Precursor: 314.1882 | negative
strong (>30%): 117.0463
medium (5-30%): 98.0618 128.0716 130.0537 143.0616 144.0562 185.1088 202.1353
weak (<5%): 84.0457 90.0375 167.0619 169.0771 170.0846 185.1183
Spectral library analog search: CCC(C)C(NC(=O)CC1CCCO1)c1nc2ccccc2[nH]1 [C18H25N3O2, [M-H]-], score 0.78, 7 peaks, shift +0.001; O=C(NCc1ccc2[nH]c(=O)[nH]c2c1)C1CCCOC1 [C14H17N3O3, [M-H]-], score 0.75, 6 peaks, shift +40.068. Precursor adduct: [M-H]-. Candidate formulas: C18H25N3O2 (+2.5 ppm), C8H26FN9OS (-3.3 ppm), C8H23F2N9O2 (+3.8 ppm), C12H27F2N3O4 (-4.7 ppm), C11H22FN9O (+7.4 ppm); 18 CHNOPSFCl formulas within 10 ppm. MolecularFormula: C18H25N3O2. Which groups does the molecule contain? amide, benzene ring, imidazole. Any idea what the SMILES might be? CC(C)CC(NC(=O)C1COC(C)C1)c1nc2ccccc2[nH]1. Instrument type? Bruker timsTOF Pro 2. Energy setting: 60 eV. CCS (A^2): 185.1.
